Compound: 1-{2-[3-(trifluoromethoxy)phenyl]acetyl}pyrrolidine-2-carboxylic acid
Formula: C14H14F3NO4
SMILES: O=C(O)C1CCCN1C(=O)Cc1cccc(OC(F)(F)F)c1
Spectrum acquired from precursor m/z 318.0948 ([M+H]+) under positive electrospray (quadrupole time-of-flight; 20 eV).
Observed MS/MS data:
#	Peak m/z	Abundance (%)	Ion
1	272.0893	100	C13H13F3NO2+
2	116.0709	98	C5H10NO2+
3	70.0653	91	C4H8N+
4	318.0957	71	C14H15F3NO4+
5	175.0368	31	C8H6F3O+
6	300.0860	3	C14H13F3NO3+
Collision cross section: 168.0
